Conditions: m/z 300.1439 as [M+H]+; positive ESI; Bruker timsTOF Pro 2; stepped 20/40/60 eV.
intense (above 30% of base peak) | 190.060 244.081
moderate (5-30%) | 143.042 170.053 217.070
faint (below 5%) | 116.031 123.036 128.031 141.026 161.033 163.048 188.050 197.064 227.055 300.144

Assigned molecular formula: C13H16F3N5. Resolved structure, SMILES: Cc1cc(C(F)(F)F)nc(Nc2cnn(C(C)(C)C)c2)n1.
